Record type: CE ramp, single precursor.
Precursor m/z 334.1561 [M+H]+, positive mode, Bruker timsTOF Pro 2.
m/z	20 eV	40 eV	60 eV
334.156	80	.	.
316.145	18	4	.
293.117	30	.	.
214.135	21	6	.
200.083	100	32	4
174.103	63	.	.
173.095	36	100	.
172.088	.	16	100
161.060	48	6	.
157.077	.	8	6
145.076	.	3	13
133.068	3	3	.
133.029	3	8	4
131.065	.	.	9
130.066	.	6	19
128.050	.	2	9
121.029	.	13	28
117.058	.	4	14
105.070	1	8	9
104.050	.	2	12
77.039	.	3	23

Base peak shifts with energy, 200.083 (C11H10N3O+) first, then 172.088 (C10H10N3+) at the top of the ramp.
fragments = 316.145 C20H18N3O+, 293.117 C17H15N3O2+, 214.135 C13H16N3+, 200.083 C11H10N3O+, 174.103 C10H12N3+, 172.088 C10H10N3+, 161.060 C10H9O2+, 145.076 C9H9N2+
formula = C20H19N3O2
smiles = C=CCOc1ccccc1C(=O)Nc1nn(-c2ccccc2)cc1C
name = N-(4-methyl-1-phenyl-1H-pyrazol-3-yl)-2-(prop-2-en-1-yloxy)benzamide
